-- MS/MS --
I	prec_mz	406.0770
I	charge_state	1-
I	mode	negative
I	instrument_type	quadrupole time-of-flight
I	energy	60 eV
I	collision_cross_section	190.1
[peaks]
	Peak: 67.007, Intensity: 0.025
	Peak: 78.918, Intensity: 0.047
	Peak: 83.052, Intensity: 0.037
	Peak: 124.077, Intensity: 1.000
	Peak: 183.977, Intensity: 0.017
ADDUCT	[M-H]-
NEUTRAL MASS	407.0845
FORMULA	C18H22BrN3O3
PRECURSOR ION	C18H21BrN3O3-
DIAGNOSTIC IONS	78.918 = bromide
SMILES	Cc1cc(Br)ccc1NC(=O)CN(C)C(=O)c1cc(C(C)(C)C)on1
